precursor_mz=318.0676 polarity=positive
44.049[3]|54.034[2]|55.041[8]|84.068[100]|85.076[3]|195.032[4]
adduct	[M+H]+
formula	C12H16ClN3O3S
class	Benzenoids > Benzene and substituted derivatives > Sulfanilides
groups	aniline nitrogen, sulfonamide, benzene ring, aryl chloride
smiles	S(C)(=O)(=O)Nc1c(Cl)ccc(OCC2=NCCN2)c1C
name	Dabuzalgron
instrument	Orbitrap ID-X
collision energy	NCE 60%
